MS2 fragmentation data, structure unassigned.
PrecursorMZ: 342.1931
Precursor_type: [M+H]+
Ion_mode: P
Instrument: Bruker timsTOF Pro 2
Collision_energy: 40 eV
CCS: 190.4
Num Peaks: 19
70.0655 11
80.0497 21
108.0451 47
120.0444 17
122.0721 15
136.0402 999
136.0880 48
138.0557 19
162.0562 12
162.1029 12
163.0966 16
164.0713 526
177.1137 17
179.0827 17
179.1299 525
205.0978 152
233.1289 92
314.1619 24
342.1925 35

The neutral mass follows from [M+H]+ as 342.1931 - 1.0073 = 341.1858 Da.
Accurate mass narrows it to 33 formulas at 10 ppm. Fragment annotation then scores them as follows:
C15H24FN5O3 -1.4 ppm, 100%
C18H23N5O2 +1.9 ppm, 100%
C13H24ClN9 +4.4 ppm, 100%
Candidates C18H23N5O2 and C13H24ClN9 explain the spectrum equally; C18H23N5O2 is correct (+1.9 ppm, RDBE 10).
Identify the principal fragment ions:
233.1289 C13H17N2O2+, loss of C5H7N3
205.0978 C11H13N2O2+, loss of C7H11N3
179.1299 C9H15N4+, loss of C9H9NO2
164.0713 C9H10NO2+, loss of C9H14N4
136.0402 C7H6NO2+, loss of C11H18N4
Fragments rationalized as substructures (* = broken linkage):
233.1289 *CCN(CC*)C(=O)c1ccc(C)nc1OCC
179.1299 *N1CCN(c2ccnc(C)n2)CC1
164.0713 *C(=O)c1ccc(C)nc1OCC
136.0402 *Oc1nc(C)ccc1C(*)=O
Record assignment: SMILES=CCOc1nc(C)ccc1C(=O)N1CCN(c2ccnc(C)n2)CC1; formula=C18H23N5O2
